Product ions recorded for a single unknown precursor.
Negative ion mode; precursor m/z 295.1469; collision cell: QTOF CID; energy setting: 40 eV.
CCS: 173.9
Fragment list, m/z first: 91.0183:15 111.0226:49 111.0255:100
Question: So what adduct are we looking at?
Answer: [M-H]-
Question: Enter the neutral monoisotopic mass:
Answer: 296.1536
Question: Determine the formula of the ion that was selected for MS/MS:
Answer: C15H20FN2O3-
Question: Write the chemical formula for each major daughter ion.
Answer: 111.0255 C6H4FO-, 91.0183 C6H3O-
Question: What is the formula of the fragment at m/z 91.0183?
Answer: C6H3O-
Question: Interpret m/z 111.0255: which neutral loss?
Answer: C9H16N2O2
Question: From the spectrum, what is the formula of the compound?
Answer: C15H21FN2O3
Question: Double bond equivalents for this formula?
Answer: 6
Question: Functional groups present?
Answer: amide; benzene ring; aryl fluoride
Question: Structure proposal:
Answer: CCC(CNC(=O)C(C)NC(C)=O)Oc1cccc(F)c1
